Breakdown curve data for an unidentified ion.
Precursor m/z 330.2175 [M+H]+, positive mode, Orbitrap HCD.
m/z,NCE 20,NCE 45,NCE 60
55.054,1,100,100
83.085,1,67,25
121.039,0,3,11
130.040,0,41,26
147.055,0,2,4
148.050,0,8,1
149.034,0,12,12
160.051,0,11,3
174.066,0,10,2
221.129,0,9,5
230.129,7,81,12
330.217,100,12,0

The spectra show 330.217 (C19H28N3O2+) as the strongest signal at low energy, with 55.054 (C4H7+) taking its place at high energy.
{"formula": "C19H27N3O2", "smiles": "CC(C)CC1COC(c2cccc(C3=NC(CC(C)C)CO3)n2)=N1"}
